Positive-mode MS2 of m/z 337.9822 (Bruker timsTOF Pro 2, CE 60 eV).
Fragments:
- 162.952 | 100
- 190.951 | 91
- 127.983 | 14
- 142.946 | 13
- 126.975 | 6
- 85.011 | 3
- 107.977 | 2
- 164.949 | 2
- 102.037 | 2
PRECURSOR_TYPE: [M+H]+
Candidate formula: C12H10Cl2FNO3S
What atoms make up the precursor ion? C12H11Cl2FNO3S+
Main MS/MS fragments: 162.952 C6H2Cl2F+, 126.975 C6HClF+
Structure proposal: O=C(NC1(C(=O)O)CCSC1)c1cc(F)c(Cl)cc1Cl
